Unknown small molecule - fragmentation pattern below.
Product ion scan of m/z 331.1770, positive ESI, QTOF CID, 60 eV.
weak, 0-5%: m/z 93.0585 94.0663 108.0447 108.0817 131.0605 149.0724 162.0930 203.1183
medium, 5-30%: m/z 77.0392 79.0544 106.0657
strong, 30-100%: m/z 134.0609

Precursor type [M+H]+; M(neutral) = 331.1770 - 1.0073 = 330.1697 Da.
Taking C17H22N4O3 from the 39 candidates at 10 ppm (+1.6 ppm error, RDBE 9).
Fragment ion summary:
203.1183 C12H15N2O+, loss of C5H8N2O2
149.0724 C8H9N2O+, loss of C9H14N2O2
134.0609 C8H8NO+, loss of C9H15N3O2
108.0817 C7H10N+, loss of C10H13N3O3
106.0657 C7H8N+, loss of C10H15N3O3
94.0663 C6H8N+, loss of C11H15N3O3
77.0392 C6H5+, loss of C11H18N4O3
Structural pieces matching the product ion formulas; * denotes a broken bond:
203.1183 *CC(*)NC(=O)c1ccn(C)c1C1CCC1
Identity: 2-cyclobutyl-1-methyl-N-[(3S,4S)-4-(1H-pyrazol-4-yloxy)oxolan-3-yl]-1H-pyrrole-3-carboxamide, C17H22N4O3, structure Cn1ccc(C(=O)NC2COCC2Oc2cn[nH]c2)c1C1CCC1.
